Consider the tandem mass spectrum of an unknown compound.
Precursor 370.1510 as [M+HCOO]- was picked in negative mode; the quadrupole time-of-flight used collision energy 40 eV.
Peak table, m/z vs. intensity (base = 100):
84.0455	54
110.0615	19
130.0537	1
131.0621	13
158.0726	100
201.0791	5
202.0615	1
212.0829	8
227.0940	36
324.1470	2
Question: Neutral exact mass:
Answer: 325.1539
Question: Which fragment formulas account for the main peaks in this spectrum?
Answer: 227.0940 C12H11N4O-; 158.0726 C9H8N3-; 84.0455 C4H6NO-
Question: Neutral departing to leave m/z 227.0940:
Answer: C6H9NO3
Question: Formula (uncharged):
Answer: C17H19N5O2
Question: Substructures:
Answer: amide, benzene ring
Question: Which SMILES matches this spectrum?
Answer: c1ncnn1-c1ccc(C(=O)N2CC(NC(=O)C3CC3)C2)c(C)c1
